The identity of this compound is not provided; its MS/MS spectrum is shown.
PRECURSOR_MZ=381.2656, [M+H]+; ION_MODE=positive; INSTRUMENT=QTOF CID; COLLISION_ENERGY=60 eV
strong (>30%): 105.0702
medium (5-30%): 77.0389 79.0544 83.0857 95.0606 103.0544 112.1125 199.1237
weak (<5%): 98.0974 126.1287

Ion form [M+H]+; neutral M computed as 381.2656 - 1.0073 = 380.2583.
Elemental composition C23H32N4O (+1.9 ppm, RDBE 10), picked from 28 formulas within 10 ppm.
Fragment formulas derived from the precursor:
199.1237 C13H15N2+, loss of C10H18N2O
112.1125 C7H14N+, loss of C16H19N3O
105.0702 C8H9+, loss of C15H24N4O
103.0544 C8H7+, loss of C15H26N4O
95.0606 C5H7N2+, loss of C18H26N2O
83.0857 C6H11+, loss of C17H22N4O
79.0544 C6H7+, loss of C17H26N4O
The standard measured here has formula C23H32N4O and structure CC(C(=O)NC1CCCCC1)N1CCc2c(ncn2CCc2ccccc2)C1.
